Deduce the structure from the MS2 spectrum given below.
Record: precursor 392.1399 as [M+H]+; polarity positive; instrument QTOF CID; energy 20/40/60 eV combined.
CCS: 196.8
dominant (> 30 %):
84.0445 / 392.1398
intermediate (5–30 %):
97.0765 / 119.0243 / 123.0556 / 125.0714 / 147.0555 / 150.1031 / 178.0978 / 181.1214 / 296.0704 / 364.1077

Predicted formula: C17H21N5O4S. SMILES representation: CCc1noc2ncc(S(=O)(=O)NC3CCOC3c3cnn(CC)c3)cc12. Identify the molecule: 3-ethyl-N-[(2R,3S)-2-(1-ethyl-1H-pyrazol-4-yl)oxolan-3-yl]-[1,2]oxazolo[5,4-b]pyridine-5-sulfonamide.
